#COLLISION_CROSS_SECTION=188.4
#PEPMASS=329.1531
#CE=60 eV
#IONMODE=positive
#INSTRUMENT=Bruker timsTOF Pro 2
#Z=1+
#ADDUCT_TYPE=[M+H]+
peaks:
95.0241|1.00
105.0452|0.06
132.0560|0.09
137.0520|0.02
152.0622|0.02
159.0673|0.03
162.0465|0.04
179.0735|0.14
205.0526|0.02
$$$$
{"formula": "C16H17FN6O", "smiles": "CC(C)Cn1cc(C(=O)Nc2ccc(F)c(-c3nc[nH]n3)c2)cn1"}
